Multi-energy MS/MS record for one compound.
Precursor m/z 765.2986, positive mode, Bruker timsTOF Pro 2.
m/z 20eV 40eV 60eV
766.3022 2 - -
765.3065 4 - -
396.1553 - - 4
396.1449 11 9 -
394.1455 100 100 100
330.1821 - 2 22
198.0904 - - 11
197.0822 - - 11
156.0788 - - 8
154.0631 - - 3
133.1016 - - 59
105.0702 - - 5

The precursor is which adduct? [2M+Na]+
Annotate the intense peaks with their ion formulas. 394.1455 C21H25NNaO3S+, 133.1016 C10H13+
What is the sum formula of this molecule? C21H25NO3S
Structure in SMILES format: CC(C)c1ccc(CS(=O)(=O)CC(=O)N2CCc3ccccc3C2)cc1
Annotated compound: 2-{[4-(propan-2-yl)phenyl]methanesulfonyl}-1-(1,2,3,4-tetrahydroisoquinolin-2-yl)ethan-1-one
